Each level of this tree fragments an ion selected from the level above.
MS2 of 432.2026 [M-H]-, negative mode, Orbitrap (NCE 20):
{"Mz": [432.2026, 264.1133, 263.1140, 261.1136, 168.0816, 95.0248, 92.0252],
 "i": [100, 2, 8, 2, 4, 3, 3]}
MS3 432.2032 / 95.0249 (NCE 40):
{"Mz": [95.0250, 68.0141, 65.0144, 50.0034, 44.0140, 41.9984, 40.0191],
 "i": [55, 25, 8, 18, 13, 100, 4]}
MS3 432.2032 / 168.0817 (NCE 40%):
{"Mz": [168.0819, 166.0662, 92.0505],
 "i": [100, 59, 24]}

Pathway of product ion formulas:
C24H26N5O3-, minus C12H16N4O3 gives C12H10N-
Q: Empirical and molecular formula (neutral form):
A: C24H27N5O3
Q: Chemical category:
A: Diazines / Pyrimidines and pyrimidine derivatives
Q: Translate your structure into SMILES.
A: O=C(CCCCCCNC(=O)c1cnc(N(c2ccccc2)c2ccccc2)nc1)NO
